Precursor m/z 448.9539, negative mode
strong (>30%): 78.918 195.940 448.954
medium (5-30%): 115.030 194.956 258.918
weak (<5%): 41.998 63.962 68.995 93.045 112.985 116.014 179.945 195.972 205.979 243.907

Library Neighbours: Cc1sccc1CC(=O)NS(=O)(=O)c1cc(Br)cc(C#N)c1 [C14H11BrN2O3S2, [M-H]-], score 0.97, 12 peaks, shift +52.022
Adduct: [M-H]-
Neutral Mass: 449.9609
Formula: C14H10BrF3N4O3S
Diagnostic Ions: 78.918 = bromide, 41.998 = cyanate
Smiles: c1cn(CC(F)(F)F)nc1CC(=O)NS(=O)(=O)c1cc(Br)cc(C#N)c1
Instrument: Orbitrap ID-X
Collision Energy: NCE 20/45/60 merged
